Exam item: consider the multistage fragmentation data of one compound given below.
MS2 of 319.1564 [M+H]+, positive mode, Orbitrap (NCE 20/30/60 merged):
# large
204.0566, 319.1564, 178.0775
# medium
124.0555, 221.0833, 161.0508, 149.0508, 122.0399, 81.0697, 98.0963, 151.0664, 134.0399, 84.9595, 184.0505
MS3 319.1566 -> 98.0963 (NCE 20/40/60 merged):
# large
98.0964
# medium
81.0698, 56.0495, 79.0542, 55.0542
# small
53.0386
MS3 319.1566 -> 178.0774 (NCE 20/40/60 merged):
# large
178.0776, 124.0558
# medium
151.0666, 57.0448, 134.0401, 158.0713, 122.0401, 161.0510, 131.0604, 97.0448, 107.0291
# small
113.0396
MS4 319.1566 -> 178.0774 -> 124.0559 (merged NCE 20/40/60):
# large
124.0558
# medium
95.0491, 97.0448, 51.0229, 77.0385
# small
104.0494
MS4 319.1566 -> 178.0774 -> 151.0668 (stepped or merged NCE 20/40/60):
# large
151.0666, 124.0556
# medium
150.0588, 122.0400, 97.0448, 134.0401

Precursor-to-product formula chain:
C16H20FN4O2+ -(C10H8FN3O2)-> C6H12N+
C16H20FN4O2+ -(C7H11NO2)-> C9H9FN3+ -(C2H2N2)-> C7H7FN+
C16H20FN4O2+ -(C7H11NO2)-> C9H9FN3+ -(CHN)-> C8H8FN2+
What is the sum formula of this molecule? C16H19FN4O2. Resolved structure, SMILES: O=C(Nc1cnn(-c2ccccc2F)c1)NC1CCC(O)CC1.
